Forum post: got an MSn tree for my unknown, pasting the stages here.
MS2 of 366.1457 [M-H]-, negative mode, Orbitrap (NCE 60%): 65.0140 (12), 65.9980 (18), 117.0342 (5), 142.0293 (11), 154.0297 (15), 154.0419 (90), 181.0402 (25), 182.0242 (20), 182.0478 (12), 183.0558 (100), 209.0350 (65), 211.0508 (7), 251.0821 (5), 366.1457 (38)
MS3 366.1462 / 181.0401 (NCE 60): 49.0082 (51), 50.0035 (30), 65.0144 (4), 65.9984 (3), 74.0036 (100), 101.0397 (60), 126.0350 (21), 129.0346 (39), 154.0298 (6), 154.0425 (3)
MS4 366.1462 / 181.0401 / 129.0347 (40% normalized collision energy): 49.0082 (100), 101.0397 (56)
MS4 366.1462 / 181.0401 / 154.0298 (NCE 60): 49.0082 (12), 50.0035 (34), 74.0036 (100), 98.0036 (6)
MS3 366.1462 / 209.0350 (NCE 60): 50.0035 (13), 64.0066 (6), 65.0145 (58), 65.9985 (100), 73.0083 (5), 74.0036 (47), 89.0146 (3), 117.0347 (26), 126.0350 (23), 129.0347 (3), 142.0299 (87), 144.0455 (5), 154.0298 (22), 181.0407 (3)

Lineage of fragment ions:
C20H20N3O4-, minus C9H15NO3 gives C11H5N2O-, minus C2N2 gives C9H5O-
C20H20N3O4-, minus C9H15NO3 gives C11H5N2O-, minus CHN gives C10H4NO-
C20H20N3O4-, minus C8H15NO2 gives C12H5N2O2-
Formula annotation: C20H21N3O4. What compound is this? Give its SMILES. O=C(c1cn[nH]c1-c1cc2ccccc2o1)N1CCOC2(CCCOC2)C1.
